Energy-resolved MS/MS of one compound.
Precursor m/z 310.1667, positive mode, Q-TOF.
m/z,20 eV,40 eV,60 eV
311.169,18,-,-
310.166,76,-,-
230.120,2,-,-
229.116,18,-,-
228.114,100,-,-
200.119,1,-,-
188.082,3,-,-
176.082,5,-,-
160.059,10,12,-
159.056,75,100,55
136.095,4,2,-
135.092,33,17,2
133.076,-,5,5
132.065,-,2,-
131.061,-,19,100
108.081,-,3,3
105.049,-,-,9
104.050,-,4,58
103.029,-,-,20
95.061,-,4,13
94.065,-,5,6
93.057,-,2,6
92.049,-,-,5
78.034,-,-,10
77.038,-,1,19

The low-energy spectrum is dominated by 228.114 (C13H14N3O+), the high-energy spectrum by 131.061 (C8H7N2+).
1. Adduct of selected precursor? [M+H]+
2. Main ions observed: 228.114 C13H14N3O+; 159.056 C9H7N2O+; 135.092 C8H11N2+; 131.061 C8H7N2+; 104.050 C7H6N+; 103.029 C6H3N2+; 95.061 C5H7N2+; 78.034 C5H4N+
3. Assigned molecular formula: C17H19N5O
4. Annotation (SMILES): Cc1cccc2nc(C(=O)N3CCCC3c3cnn(C)c3)cn12
